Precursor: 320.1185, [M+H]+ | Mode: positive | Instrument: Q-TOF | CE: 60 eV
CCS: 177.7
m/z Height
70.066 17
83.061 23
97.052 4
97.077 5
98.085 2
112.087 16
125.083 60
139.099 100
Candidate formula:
C14H17N5O2S
Predicted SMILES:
Cc1cc(C#N)ccc1S(=O)(=O)Nc1nc(C(C)C)nn1C
